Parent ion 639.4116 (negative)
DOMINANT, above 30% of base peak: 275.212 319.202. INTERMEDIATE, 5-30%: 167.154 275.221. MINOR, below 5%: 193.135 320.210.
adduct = [2M-H]-
formula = C18H28N2O3
precursor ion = C36H55N4O6-
smiles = O=C(O)C1(C(=O)N2CCCN(C3CCCC3)CC2)CC=CCC1
instrument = Bruker timsTOF Pro 2
collision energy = stepped 20/40/60 eV
ccs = 251.6
